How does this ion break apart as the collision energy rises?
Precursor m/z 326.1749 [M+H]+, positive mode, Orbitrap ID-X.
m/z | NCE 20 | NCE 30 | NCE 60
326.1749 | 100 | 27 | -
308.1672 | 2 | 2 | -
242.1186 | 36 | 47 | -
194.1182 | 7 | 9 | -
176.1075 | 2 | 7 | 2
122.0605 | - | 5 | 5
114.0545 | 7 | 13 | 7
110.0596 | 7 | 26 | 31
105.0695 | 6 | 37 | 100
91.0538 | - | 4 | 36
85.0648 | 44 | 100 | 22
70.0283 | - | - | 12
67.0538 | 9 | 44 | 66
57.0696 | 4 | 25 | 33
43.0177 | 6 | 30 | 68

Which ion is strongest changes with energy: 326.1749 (C20H24NO3+) at the low end, 105.0695 (C8H9+) at the high end.
{"fragments": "242.1186 C15H16NO2+, 110.0596 C6H8NO+, 105.0695 C8H9+, 91.0538 C7H7+, 85.0648 C5H9O+, 70.0283 C3H4NO+, 67.0538 C5H7+, 57.0696 C4H9+", "formula": "C20H23NO3", "smiles": "O=C(CCc1ccccc1)Nc1ccc(OCC2CCCO2)cc1"}
